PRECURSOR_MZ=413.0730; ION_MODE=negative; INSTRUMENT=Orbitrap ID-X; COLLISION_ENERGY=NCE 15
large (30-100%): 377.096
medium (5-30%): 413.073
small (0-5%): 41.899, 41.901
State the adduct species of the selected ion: [M+Cl]-. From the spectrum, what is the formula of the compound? C18H19FN2O4S. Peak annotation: 377.096 C18H18FN2O4S-. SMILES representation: Cc1cc(NC(=O)c2cccc(S(=O)(=O)NC3CCOC3)c2)ccc1F.
